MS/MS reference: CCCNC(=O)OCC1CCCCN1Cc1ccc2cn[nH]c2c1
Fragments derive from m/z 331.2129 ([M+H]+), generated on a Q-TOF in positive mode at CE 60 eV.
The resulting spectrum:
HIGH (> 30 %) | 131.0608 [C8H7N2+]
MID (5–30 %) | 77.0390 [C6H5+]; 98.0969 [C6H12N+]; 103.0548; 104.0505 [C7H6N+]
LOW (≤ 5 %) | 102.0464
CCS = 182.0
